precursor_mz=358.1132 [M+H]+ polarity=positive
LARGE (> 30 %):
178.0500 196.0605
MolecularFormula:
C15H19NO9
Structure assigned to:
(2S,3R,4S,5S,6R)-2-[[(2R)-3-hydroxy-7-methoxy-2H-1,4-benzoxazin-2-yl]oxy]-6-(hydroxymethyl)oxane-3,4,5-triol
Output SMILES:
c12cc(OC)ccc1NC(=O)C(OC1OC(CO)C(O)C(O)C1O)O2
Detected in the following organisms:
Zea mays
Instrument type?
Orbitrap ID-X
Energy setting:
15% (normalized)
